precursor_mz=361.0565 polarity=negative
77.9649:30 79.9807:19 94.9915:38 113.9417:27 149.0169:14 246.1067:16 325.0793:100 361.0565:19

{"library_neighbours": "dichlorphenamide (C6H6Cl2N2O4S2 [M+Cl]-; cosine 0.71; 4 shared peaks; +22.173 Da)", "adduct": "[M+Cl]-", "candidate_formulas": "C13H18N4O2S2 (-0.1 ppm), C11H17F6O2P (+0.2 ppm), C12H20ClFN2O3S (+1.2 ppm); 41 CHNOPSFCl formulas within 5 ppm", "formula": "C13H18N4O2S2", "smiles": "C1CC(CNS(N)(=O)=O)CN(c2nc3ccccc3s2)C1", "instrument": "Orbitrap ID-X", "collision_energy": "NCE 15/20/60 merged"}
